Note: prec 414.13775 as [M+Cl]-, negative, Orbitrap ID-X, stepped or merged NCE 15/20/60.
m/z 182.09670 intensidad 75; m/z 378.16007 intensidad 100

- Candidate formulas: C25H21N3O (-0.3 ppm), C15H19F2N9O (+0.8 ppm), C17H25N5O3S (+1.4 ppm), C19H26ClF4N (-1.7 ppm), C15H27FN3O5P (+2.9 ppm); 39 CHNOPSFCl formulas within 5 ppm
- Best-fit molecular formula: C25H21N3O
- Annotate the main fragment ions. 378.16007 C25H20N3O-; 182.09670 C13H12N-
- Assign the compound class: Organoheterocyclic compounds > Pyridines and derivatives > Phenylpyridines
- 2D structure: Cc1cc(-c2ccc(CC(=O)Nc3ccc(-c4cccnc4)cc3)cc2)ccn1
- What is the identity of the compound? Wnt-C59
